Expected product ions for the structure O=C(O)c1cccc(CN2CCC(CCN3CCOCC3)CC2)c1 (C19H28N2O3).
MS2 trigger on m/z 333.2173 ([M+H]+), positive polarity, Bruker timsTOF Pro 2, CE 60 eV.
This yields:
67.0434 <0.064> <C4H5N+>, 77.0372 <0.090>, 79.0543 <0.057> <C6H7+>, 89.0397 <0.100> <C7H5+>, 91.0528 <0.040>, 93.0702 <0.056> <C7H9+>, 100.0753 <0.071> <C5H10NO+>, 105.0323 <0.022>, 107.0461 <0.087>, 107.0494 <0.164> <C7H7O+>, 112.1137 <0.091> <C7H14N+>, 133.0314 <0.049> <C8H5O2+>, 135.0444 <1.000> <C8H7O2+>, 216.1043 <0.052> <C13H14NO2+>
